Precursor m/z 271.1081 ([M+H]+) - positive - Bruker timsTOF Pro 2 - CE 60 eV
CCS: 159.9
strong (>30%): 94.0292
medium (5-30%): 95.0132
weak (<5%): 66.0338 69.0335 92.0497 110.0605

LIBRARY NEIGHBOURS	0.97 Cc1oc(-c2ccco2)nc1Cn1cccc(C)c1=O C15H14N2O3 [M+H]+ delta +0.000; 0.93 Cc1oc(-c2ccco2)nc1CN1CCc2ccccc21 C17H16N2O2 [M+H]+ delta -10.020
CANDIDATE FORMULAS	C15H14N2O3 (+1.4 ppm), C11H18F3O2P (+4.3 ppm), C10H14F4N2O2 (+6.2 ppm); 28 CHNOPSFCl formulas within 10 ppm
FORMULA	C15H14N2O3
RDBE	10
NAME	1-{[2-(furan-2-yl)-5-methyl-1,3-oxazol-4-yl]methyl}-4-methyl-1,2-dihydropyridin-2-one
SMILES	Cc1ccn(Cc2nc(-c3ccco3)oc2C)c(=O)c1
